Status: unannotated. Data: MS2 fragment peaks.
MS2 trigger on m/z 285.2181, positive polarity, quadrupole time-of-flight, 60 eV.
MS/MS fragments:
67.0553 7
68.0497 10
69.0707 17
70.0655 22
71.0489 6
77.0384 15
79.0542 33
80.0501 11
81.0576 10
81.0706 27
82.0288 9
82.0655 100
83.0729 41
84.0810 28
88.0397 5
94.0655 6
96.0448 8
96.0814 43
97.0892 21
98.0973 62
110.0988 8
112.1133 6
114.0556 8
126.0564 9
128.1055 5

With [M+H]+ as the ion type, we get M = 285.2181 - 1.0073 = 284.2108.
Note: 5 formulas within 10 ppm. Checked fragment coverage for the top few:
C15H28N2O3 +2.9 ppm, 96%
C13H25FN6 -5.8 ppm, 95%
C8H25FN8O2 +8.4 ppm, 2%
C10H26F2N6O -9.8 ppm, 2%
Explained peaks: C15H28N2O3 ties C13H25FN6. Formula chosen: C15H28N2O3 (+2.9 ppm, RDBE 3).
My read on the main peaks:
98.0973 C6H12N+, loss of C9H17NO3
96.0814 C6H10N+, loss of C9H19NO3
84.0810 C5H10N+, loss of C10H19NO3; tetrahydropyridinium (piperidine type)
83.0729 C5H9N+, loss of C10H20NO3
82.0655 C5H8N+, loss of C10H21NO3
81.0706 C6H9+, loss of C9H20N2O3
79.0542 C6H7+, loss of C9H22N2O3
Substructure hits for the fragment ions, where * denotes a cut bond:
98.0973 *C1CN(*)CCC1C
96.0814 *C1CN(*)CCC1C
All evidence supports C15H28N2O3 with the connectivity COC1CN(C(=O)NCC2CCC(C)(C)O2)CCC1C.
